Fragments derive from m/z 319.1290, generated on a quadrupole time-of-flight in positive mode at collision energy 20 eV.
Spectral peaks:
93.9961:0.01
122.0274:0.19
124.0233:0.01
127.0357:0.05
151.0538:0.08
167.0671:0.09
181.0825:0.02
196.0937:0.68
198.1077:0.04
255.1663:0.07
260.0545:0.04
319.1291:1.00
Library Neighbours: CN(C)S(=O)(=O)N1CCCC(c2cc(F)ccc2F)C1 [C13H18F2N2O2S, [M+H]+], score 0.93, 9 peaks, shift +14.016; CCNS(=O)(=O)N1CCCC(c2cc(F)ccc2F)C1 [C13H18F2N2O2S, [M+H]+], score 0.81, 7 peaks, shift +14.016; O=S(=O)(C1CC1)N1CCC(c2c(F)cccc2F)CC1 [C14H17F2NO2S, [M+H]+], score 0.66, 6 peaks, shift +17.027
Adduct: [M+H]+
Candidate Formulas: C14H20F2N2O2S (+1.2 ppm), C19H23ClS (+2.6 ppm), C16H21ClF2O2 (+6.0 ppm); 56 CHNOPSFCl formulas within 10 ppm
Formula: C14H20F2N2O2S
Fragments: 196.0937 C11H12F2N+; 167.0671 C10H9F2+; 122.0274 C3H8NO2S+
Smiles: C1CCC(c2cc(F)ccc2F)CN1S(=O)(=O)N(C)CC
